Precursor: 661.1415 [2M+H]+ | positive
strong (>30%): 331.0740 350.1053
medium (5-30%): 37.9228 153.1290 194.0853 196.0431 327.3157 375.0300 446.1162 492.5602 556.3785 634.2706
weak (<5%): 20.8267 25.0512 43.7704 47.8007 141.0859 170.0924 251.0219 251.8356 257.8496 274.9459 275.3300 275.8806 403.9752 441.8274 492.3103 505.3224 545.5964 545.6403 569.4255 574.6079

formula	C16H14N2O4S
precursor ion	C32H29N4O8S2+
fragments	196.0431 C9H10NO2S+
smiles	c1(C(=O)N2Cc3ccccc3CC2C(=O)O)ccc(C(N)=O)s1
instrument	Bruker timsTOF Pro 2
collision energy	40 eV
ccs	237.8
